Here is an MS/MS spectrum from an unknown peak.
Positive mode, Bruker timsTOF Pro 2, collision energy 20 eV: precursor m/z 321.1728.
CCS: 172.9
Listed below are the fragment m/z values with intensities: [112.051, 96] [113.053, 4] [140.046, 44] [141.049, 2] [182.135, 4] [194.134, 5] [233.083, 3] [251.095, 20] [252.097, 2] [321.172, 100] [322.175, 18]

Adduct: [M+H]+
Formula: C16H21FN4O2
Name: N-(2,2-dimethylpropyl)-N-(4-fluorophenyl)-2-(4-methyl-5-oxo-4,5-dihydro-1H-1,2,4-triazol-1-yl)acetamide
Smiles: Cn1cnn(CC(=O)N(CC(C)(C)C)c2ccc(F)cc2)c1=O
